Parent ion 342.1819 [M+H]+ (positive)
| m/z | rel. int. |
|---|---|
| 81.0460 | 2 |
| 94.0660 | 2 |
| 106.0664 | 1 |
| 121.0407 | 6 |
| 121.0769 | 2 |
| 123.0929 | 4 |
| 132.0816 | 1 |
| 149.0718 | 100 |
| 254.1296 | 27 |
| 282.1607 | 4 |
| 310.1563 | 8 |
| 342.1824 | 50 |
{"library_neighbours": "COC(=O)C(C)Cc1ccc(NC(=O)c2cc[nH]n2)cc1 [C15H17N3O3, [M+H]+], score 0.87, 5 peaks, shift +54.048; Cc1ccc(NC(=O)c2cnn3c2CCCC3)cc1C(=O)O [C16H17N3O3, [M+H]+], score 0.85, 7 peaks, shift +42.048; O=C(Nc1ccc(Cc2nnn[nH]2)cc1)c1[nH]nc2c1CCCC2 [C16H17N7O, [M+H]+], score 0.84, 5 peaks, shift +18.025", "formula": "C19H23N3O3", "neutral_losses": "CH4O (methanol) to 310.1563", "smiles": "COC(=O)C(C)Cc1ccc(NC(=O)c2cnn3c2CCCC3)cc1", "instrument": "Bruker timsTOF Pro 2", "collision_energy": "20/40/60 eV combined", "ccs": "190.2"}
